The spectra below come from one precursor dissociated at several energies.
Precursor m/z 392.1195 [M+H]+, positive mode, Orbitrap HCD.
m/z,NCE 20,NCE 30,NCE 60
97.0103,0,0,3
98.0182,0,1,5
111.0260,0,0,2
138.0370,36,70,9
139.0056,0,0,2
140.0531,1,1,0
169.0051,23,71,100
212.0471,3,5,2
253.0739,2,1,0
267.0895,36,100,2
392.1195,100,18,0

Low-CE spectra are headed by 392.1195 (C19H23ClN3O2S+); high-CE spectra are headed by 169.0051 (C8H6ClO2+).
Q: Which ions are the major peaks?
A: 267.0895 C13H16ClN2O2+, 169.0051 C8H6ClO2+, 138.0370 C7H8NS+
Q: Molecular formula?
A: C19H22ClN3O2S
Q: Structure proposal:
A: COc1ccc(Cl)cc1C(=O)N1CCN(Cc2nc(C3CC3)cs2)CC1
